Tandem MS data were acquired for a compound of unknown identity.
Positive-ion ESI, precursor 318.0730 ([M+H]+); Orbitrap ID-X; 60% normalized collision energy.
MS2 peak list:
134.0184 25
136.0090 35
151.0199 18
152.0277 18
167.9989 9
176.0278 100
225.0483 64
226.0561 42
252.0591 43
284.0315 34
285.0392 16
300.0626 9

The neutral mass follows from [M+H]+ as 318.0730 - 1.0073 = 317.0657 Da.
Got 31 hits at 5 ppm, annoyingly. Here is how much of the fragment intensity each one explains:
C15H15N3OS2 +0.2 ppm, 98%
C14H17ClFNO2S +1.5 ppm, 98%
C10H10F3N7S -4.2 ppm, 84%
Tied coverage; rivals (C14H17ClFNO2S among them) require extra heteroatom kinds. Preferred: C15H15N3OS2, +0.2 ppm, RDBE 10.
Can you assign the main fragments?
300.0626 C15H14N3S2+, loss of water (H2O)
285.0392 C14H11N3S2+, loss of CH5O
284.0315 C14H10N3S2+, loss of CH6O
252.0591 C14H10N3S+, loss of CH6OS
176.0278 C8H6N3S+, loss of C7H10OS
152.0277 C6H6N3S+, loss of C9H10OS
151.0199 C6H5N3S+, loss of C9H11OS
136.0090 C6H4N2S+, loss of C9H12NOS
134.0184 C8H6S+, loss of C7H10N3OS
ID: C(Nc1ncnc2ccsc12)C(O)c1ccc(SC)cc1  FORMULA: C15H15N3OS2
Spatial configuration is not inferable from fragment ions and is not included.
